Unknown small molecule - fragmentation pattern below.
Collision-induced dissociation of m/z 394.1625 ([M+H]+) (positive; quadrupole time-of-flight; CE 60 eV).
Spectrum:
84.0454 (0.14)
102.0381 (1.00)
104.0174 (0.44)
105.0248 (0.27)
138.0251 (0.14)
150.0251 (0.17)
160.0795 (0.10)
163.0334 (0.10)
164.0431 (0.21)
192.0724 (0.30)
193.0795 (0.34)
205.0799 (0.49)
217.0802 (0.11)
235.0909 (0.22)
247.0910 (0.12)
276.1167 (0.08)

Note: [M+H]+ assumed; M = 394.1625 - 1.0073 = 393.1552 Da.
Filtering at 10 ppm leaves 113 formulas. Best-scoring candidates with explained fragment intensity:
C14H30F2NO5PS +0.5 ppm, 98%
C14H22F3N7OS -1.6 ppm, 100%
C19H27N3O2S2 +1.9 ppm, 100%
C18H29ClFNO3S +2.9 ppm, 100%
Result: C19H27N3O2S2 (+1.9 ppm, RDBE 8). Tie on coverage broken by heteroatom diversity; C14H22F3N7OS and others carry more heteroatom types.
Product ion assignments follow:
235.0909 C12H15N2OS+, loss of C7H13NOS
205.0799 C11H13N2S+, loss of C8H15NO2S
193.0795 C10H13N2S+, loss of C9H15NO2S
192.0724 C10H12N2S+, loss of C9H16NO2S
105.0248 C3H7NOS+, loss of C16H21N2OS
104.0174 C3H6NOS+, loss of C16H22N2OS
102.0381 C4H8NS+, loss of C15H20N2O2S
Substructures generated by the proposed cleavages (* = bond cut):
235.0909 *CC(=O)Nc1sc2c(c1C#N)CCCCC2
193.0795 *Nc1sc2c(c1C#N)CCCCC2
192.0724 *Nc1sc2c(c1C#N)CCCCC2
What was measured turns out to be CC1(C)CS(=O)CCN1CCC(=O)Nc1sc2c(c1C#N)CCCCC2, i.e. C19H27N3O2S2.
